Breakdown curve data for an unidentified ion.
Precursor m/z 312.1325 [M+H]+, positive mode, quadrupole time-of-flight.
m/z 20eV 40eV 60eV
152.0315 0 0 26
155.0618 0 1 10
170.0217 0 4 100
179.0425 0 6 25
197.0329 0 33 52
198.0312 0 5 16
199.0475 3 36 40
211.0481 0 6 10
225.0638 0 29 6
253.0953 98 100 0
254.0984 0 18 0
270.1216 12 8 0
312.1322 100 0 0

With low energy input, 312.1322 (C15H17F3N3O+) is the prominent product ion; with high energy input, 170.0217 (C8H3F3N+) is.
fragments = 270.1216 C13H15F3N3+; 253.0953 C13H12F3N2+; 225.0638 C11H8F3N2+; 211.0481 C10H6F3N2+; 199.0475 C9H6F3N2+; 197.0329 C9H4F3N2+; 170.0217 C8H3F3N+
formula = C15H16F3N3O
smiles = CC(=O)NC1CCN(c2ccc(C#N)c(C(F)(F)F)c2)CC1
name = N-{1-[4-cyano-3-(trifluoromethyl)phenyl]piperidin-4-yl}acetamide
